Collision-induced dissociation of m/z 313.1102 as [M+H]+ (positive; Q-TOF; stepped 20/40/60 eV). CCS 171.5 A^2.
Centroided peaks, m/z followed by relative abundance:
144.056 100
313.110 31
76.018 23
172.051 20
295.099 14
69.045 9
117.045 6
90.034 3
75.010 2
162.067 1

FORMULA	C16H13FN4O2
NAME	N-(2-fluoro-5-methoxyphenyl)-4-(1H-pyrazol-1-yl)pyridine-2-carboxamide
SMILES	COc1ccc(F)c(NC(=O)c2cc(-n3cccn3)ccn2)c1
